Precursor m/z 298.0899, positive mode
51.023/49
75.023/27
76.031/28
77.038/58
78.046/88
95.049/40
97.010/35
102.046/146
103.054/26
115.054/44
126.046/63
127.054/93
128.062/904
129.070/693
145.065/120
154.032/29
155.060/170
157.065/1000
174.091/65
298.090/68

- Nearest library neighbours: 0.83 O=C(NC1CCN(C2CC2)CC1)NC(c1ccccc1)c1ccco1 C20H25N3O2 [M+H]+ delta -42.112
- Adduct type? [M+H-H2O]+
- Suggest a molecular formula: C17H17NO3S
- What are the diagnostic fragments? 77.038 = phenyl
- Structural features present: amide, alcohol, benzene ring, furan, thiophene
- 2D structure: O=C(Cc1cccs1)NCCC(O)c1cc2ccccc2o1
- Instrument: Orbitrap ID-X, MSn scans merged into one pseudo-MS2
- Which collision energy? merged NCE 15/20/40/60
